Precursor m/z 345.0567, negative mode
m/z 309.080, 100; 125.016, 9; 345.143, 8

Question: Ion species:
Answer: [M+Cl]-
Question: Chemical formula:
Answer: C18H15ClN2O
Question: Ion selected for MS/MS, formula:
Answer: C18H15Cl2N2O-
Question: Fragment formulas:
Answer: 309.080 C18H14ClN2O-, 125.016 C7H6Cl-
Question: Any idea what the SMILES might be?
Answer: Cc1ccc2c(NC(=O)Cc3ccc(Cl)cc3)cccc2n1
Question: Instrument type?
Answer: Orbitrap ID-X
Question: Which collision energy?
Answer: NCE 20
